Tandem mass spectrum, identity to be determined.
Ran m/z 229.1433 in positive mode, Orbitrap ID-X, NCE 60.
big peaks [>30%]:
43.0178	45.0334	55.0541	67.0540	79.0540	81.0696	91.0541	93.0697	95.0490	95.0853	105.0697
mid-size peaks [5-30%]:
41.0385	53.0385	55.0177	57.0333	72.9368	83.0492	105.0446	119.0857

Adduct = [M+H]+
Neutral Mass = 228.1362
Formula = C12H20O4
Smiles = C(CCC1=C(C)C(=O)OC1)CC(O)C(C)O
